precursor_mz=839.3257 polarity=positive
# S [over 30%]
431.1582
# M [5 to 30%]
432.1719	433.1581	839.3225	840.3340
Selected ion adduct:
[2M+Na]+
If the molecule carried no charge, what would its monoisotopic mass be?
408.1685
What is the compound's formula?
C23H24N2O5
Product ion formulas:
431.1582 C23H24N2NaO5+
Functional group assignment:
carboxylic acid, amide, methoxy, benzene ring, indole
SMILES:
COc1cc2c(cc1OC)C(CC(=O)O)N(C(=O)c1cn(C)c3ccccc13)CC2
MS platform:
Bruker timsTOF Pro 2
CE:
20 eV
Collision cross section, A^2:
290.8
